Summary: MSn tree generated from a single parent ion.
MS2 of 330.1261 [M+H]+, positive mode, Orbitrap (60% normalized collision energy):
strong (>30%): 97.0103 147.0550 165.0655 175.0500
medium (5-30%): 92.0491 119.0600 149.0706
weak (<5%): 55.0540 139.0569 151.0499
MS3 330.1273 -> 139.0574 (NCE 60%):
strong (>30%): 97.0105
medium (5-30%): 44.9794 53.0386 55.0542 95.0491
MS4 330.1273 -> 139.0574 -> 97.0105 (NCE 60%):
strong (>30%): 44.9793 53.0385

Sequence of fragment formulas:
C17H20N3O2S+ -(C9H9N3O2)-> C8H11S+ -(C3H6)-> C5H5S+
1. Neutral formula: C17H19N3O2S
2. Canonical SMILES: CC(CNC(=O)c1ccc2[nH]c(=O)n(C)c2c1)Cc1cccs1
